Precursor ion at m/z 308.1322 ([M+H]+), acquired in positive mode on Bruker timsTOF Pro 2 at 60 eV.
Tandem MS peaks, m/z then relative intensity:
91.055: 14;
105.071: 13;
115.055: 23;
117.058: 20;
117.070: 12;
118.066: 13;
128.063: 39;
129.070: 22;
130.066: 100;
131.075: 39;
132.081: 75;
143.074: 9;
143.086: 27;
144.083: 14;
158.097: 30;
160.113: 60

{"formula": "C16H21NO3S", "name": "3-[2-(3-ethyl-1,2,3,4-tetrahydroisoquinolin-2-yl)-2-oxoethyl]-1lambda6-thietane-1,1-dione", "smiles": "CCC1Cc2ccccc2CN1C(=O)CC1CS(=O)(=O)C1"}
